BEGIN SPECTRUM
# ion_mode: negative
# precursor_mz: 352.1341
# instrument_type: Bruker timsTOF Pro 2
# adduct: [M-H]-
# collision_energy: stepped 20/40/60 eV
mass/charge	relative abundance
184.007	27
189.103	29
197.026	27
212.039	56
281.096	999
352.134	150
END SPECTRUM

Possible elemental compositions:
C16H29ClFNS2 (-0.1 ppm), C16H23N3O4S (+1.3 ppm), C14H25F2N3OS2 (+1.9 ppm); 64 CHNOPSFCl formulas within 10 ppm
Which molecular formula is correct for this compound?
C16H23N3O4S
Can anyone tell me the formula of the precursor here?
C16H22N3O4S-
Major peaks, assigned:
281.096 C13H17N2O3S-; 212.039 C9H10NO3S-
What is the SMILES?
CCNC(=O)N1CCC(NS(=O)(=O)c2ccc3c(c2)CCCO3)C1
